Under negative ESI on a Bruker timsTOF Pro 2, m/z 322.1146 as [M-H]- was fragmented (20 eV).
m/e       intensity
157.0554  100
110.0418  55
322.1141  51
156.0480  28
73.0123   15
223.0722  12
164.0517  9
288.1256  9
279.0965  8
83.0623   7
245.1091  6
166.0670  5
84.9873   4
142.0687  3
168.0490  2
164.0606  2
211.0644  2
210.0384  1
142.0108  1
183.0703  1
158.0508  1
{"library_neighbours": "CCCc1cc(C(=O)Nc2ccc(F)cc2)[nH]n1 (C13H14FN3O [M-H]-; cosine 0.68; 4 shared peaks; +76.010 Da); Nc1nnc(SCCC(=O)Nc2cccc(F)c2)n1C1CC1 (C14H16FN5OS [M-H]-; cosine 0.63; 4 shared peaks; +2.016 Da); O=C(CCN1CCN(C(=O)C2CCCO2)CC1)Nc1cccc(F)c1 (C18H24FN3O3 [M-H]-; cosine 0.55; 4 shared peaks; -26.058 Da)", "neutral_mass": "323.1216", "formula": "C14H18FN5OS", "fragments": "157.0554 C5H9N4S-; 110.0418 C6H5FN-; 73.0123 C3H5S-", "groups": "amide; thioether; benzene ring; aryl fluoride", "smiles": "CCCn1nnnc1CSC(C)C(=O)Nc1cccc(F)c1"}
